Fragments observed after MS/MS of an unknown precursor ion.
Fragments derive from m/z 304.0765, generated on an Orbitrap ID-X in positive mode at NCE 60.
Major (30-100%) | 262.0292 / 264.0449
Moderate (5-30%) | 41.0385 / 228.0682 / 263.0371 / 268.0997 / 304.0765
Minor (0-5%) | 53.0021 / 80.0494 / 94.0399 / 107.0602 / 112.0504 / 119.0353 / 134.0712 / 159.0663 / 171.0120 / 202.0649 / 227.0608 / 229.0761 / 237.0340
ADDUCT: [M+H]+
FORMULA: C14H11ClFN5
GROUPS: aniline nitrogen; benzene ring; imidazole; pyrimidine; aryl fluoride; aryl chloride
SMILES: Fc1ccc(Nc2ncnc3c2ncn3C2CC2)cc1Cl
